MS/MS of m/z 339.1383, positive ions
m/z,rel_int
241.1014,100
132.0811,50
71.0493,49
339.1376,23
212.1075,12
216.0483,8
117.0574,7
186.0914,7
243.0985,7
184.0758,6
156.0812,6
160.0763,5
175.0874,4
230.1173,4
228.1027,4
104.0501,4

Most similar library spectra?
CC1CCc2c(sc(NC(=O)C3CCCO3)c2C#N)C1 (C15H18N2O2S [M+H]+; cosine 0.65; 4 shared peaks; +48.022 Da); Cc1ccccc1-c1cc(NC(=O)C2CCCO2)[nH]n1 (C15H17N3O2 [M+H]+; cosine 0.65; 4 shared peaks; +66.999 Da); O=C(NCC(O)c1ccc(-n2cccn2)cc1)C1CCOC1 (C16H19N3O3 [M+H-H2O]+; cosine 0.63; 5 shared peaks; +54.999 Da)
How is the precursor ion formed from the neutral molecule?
[M+H]+
Neutral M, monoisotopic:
338.1300
What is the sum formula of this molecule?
C16H22N2O4S
Annotated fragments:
241.1014 C11H17N2O2S+, 132.0811 C9H10N+, 71.0493 C4H7O+
Structural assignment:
CN(C)S(=O)(=O)c1ccc2c(c1)N(C(=O)C1CCCO1)CCC2
Instrument:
Bruker timsTOF Pro 2
Collision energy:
20/40/60 eV combined
CCS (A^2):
177.1
